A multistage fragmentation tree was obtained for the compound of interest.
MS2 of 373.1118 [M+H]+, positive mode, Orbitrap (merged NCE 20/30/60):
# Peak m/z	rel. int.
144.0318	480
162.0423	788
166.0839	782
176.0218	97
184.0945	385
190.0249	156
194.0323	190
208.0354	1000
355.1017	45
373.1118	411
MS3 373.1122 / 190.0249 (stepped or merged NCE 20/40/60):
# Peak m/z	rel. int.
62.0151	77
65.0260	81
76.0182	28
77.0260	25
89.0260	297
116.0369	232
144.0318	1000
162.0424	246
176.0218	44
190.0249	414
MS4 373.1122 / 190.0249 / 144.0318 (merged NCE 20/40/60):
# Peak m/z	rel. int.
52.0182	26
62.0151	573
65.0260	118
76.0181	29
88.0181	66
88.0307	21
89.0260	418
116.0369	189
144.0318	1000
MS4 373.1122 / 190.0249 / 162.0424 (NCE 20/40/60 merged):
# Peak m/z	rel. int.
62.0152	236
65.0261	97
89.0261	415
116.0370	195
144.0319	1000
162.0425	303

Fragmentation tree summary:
C15H16F3N4O4+, minus C7H12F3NO gives C8H4N3O3+, minus NO2 gives C8H4N2O+
What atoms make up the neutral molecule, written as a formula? C15H15F3N4O4. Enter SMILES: O=C(c1n[nH]c2ccc([N+](=O)[O-])cc12)N1CCC(C(F)(F)F)C(CO)C1. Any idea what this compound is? [1-(5-nitro-1H-indazole-3-carbonyl)-4-(trifluoromethyl)piperidin-3-yl]methanol.
